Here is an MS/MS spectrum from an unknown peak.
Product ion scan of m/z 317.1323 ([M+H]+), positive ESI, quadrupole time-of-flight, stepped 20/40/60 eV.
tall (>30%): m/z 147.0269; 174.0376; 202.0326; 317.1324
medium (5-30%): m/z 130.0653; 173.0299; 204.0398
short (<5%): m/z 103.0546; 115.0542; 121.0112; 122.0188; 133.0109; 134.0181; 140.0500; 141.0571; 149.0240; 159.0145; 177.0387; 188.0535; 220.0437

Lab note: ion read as [M+H]+, so M = 317.1323 - 1.0073 = 316.1250 Da.
Got 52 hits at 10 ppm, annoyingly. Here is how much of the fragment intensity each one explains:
C8H22FN6O2PS +1.2 ppm, 90%
C17H20N2O2S +1.5 ppm, 94%
C10H17FN8OS +6.4 ppm, 93%
best_formula=C17H20N2O2S ppm_error=+1.5 rdbe=9
How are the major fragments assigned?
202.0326 C11H8NOS+, loss of C6H13NO
174.0376 C10H8NS+, loss of C7H13NO2
173.0299 C10H7NS+, loss of C7H14NO2
Substructure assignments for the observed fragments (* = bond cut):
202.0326 *C(=O)c1ccc(-c2cccs2)nc1C
174.0376 *c1ccc(-c2cccs2)nc1C
173.0299 *c1ccc(-c2cccs2)nc1C
Solution: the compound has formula C17H20N2O2S and SMILES Cc1nc(-c2cccs2)ccc1C(=O)N(C)CC(O)C1CC1.
